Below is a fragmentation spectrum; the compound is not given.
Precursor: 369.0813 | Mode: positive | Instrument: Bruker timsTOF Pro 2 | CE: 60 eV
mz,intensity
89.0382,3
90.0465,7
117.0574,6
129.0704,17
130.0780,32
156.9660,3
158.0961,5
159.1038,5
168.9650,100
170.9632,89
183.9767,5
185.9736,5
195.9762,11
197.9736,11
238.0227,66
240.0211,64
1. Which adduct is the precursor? [M+H]+
2. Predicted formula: C16H21BrN2O3
3. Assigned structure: CC(C(=O)O)N(C)C(=O)C(c1cccc(Br)c1)N1CCCC1
